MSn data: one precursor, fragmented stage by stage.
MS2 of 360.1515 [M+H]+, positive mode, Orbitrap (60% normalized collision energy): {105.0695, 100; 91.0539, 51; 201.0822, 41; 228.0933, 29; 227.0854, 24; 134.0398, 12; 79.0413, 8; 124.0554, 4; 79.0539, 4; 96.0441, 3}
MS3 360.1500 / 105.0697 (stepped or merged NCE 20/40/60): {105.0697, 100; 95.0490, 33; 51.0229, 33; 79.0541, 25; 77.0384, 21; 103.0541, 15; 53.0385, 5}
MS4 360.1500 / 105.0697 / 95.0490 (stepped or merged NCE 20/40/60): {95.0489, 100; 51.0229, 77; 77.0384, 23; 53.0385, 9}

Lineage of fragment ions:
C22H19FN3O+, minus C14H10FN3O gives C8H9+
Which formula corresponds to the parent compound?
C22H18FN3O
Molecule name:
N-[2-(4-fluorophenyl)imidazo[1,2-a]pyridin-3-yl]-3-phenylpropanamide
Structure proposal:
O=C(CCc1ccccc1)Nc1c(-c2ccc(F)cc2)nc2ccccn12
